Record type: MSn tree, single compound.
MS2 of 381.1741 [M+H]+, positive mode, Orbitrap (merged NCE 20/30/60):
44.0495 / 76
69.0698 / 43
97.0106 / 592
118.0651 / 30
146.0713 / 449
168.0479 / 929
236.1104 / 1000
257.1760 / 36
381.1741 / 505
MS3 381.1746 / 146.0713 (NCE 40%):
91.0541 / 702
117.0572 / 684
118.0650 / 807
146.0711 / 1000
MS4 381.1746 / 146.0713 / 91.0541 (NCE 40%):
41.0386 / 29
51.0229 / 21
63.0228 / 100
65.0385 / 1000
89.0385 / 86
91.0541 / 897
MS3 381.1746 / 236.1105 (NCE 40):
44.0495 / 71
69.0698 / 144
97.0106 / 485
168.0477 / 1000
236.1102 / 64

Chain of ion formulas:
C21H25N4OS+, minus C13H17NOS gives C8H8N3+, minus CHN3 gives C7H7+
C21H25N4OS+, minus C8H7N3 gives C13H18NOS+
What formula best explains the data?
C21H24N4OS
Inferred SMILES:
O=C(Cc1cccs1)N(CCn1ccc(-c2ccncc2)n1)C1CCCC1
